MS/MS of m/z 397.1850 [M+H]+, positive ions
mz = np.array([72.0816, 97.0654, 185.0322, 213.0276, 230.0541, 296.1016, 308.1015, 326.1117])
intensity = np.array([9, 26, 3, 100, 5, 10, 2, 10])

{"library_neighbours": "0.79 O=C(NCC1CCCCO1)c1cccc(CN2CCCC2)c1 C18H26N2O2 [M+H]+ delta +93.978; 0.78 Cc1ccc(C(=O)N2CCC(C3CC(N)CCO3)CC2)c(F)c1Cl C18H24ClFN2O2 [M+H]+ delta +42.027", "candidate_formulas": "C19H23F3N4O2 (+1.0 ppm), C9H24F4N10OS (-3.6 ppm), C11H22F2N10O4 (-4.1 ppm), C13H25F5N4O4 (-4.7 ppm), C21H30ClFN2S (-6.3 ppm); 100 CHNOPSFCl formulas within 10 ppm", "formula": "C19H23F3N4O2", "fragments": "296.1016 C14H13F3N3O+, 213.0276 C9H4F3N2O+, 97.0654 C6H9O+", "rdbe": "9", "smiles": "O=C(NCC1(N2CCCC2)CCOCC1)c1ccc2nc(C(F)(F)F)cn2c1", "instrument": "Bruker timsTOF Pro 2", "collision_energy": "40 eV", "ccs": "197.7"}
